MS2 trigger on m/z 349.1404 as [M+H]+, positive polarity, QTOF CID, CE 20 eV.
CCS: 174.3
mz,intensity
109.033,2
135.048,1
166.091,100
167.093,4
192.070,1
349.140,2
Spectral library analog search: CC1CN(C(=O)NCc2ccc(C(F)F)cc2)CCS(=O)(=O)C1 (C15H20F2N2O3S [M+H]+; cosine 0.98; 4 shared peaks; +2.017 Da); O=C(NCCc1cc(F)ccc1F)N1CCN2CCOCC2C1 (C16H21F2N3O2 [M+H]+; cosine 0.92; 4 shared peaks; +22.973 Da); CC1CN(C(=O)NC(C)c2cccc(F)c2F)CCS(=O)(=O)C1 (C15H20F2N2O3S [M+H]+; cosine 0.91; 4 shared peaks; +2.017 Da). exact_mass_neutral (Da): 348.1319. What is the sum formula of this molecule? C15H22F2N2O3S. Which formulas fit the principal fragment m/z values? 166.091 C6H16NO2S+. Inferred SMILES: CCS(=O)(=O)CC(C)N(C)C(=O)NCCc1ccc(F)cc1F.
